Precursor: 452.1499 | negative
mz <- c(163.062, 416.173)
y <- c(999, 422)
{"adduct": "[M+Cl]-", "candidate_formulas": "C23H23N5O3 (+1.0 ppm), C21H25F2N5S (+1.5 ppm), C18H32ClF3NO2P (-1.5 ppm), C14H32ClN5O5S (-1.8 ppm), C18H32ClN5S2 (+4.2 ppm); 56 CHNOPSFCl formulas within 5 ppm", "formula": "C23H23N5O3", "rdbe": "15", "smiles": "COc1ccc(C(NC(=O)NCc2nc(-c3ccco3)n[nH]2)c2ccc(C)cc2)cc1", "instrument": "Orbitrap ID-X, MSn scans merged into one pseudo-MS2", "collision_energy": "stepped or merged NCE 15/20/40/60"}
